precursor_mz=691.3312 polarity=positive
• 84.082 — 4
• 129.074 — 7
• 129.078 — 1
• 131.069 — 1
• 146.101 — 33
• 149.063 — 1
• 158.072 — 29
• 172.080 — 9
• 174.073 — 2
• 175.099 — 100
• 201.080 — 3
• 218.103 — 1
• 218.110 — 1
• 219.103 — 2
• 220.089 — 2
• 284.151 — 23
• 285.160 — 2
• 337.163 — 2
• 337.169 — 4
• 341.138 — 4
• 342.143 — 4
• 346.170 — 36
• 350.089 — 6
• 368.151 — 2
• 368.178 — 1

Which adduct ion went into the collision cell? [2M+H]+
neutral_monoisotopic_mass: 345.1623
Give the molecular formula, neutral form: C17H23N5OS
What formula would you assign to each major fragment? 346.170 C17H24N5OS+; 284.151 C15H18N5O+; 175.099 C9H11N4+; 158.072 C9H8N3+; 146.101 C7H16NS+
Which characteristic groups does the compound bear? urea, thioether, benzene ring
Structure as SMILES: CCSC1CCC(NC(=O)NCc2cccc(-n3cncn3)c2)C1
MS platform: Bruker timsTOF Pro 2
Collision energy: 40 eV
Collision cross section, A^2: 253.7
